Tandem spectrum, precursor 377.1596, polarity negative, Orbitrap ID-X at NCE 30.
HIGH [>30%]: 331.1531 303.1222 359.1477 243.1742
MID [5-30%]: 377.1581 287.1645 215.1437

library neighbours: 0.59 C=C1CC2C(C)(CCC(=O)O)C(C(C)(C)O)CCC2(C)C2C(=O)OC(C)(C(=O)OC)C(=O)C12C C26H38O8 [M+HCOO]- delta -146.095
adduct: [M+HCOO]-
formula: C19H24O5
class: Lipids and lipid-like molecules > Prenol lipids > Diterpenoids
np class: Terpenoids / Diterpenoids / Gibberellins
smiles: C=C1CC23CC1CCC2C12OC(=O)C(C)(CCC1O)C2C3C(=O)O
name: Gibberellin A61
